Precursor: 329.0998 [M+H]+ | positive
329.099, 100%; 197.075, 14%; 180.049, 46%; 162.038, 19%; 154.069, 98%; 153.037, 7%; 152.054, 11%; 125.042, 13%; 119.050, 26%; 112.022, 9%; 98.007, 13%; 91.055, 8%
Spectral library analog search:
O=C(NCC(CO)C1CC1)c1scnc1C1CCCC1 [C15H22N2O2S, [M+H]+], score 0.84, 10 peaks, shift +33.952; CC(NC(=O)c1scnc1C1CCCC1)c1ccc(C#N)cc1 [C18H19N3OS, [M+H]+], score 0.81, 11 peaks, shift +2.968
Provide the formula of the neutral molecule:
C14H20N2O3S2
Assign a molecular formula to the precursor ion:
C14H21N2O3S2+
What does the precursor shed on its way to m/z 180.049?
C5H11NO2S
Deduced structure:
O=C(NC1CCS(=O)(=O)CC1)c1scnc1C1CCCC1
MS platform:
Bruker timsTOF Pro 2
Energy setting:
40 eV
CCS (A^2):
174.9
